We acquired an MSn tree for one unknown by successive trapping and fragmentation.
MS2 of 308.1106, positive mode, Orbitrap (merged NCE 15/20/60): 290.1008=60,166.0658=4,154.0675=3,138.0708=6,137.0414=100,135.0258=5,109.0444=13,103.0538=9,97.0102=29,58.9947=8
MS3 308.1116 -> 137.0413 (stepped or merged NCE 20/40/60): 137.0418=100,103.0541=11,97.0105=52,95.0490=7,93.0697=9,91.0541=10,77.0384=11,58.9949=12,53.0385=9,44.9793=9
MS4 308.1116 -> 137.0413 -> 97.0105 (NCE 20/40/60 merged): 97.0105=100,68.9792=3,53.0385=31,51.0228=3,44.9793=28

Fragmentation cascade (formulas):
C16H19FNO2S+ -(C8H10FNO2)-> C8H9S+ -(C3H4)-> C5H5S+
{"adduct": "[M+H]+", "formula": "C16H18FNO2S", "smiles": "CC(O)(CNC(=O)Cc1ccc(F)cc1)Cc1ccsc1", "name": "2-(4-fluorophenyl)-N-{2-hydroxy-2-[(thiophen-3-yl)methyl]propyl}acetamide"}
